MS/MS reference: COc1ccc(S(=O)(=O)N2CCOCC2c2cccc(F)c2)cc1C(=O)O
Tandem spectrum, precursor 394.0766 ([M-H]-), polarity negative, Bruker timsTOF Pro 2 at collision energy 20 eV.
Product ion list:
intense (above 30% of base peak): 320.076 171.012 350.086 244.045
moderate (5-30%): 141.001 107.049 201.072
faint (below 5%): 139.993 228.034
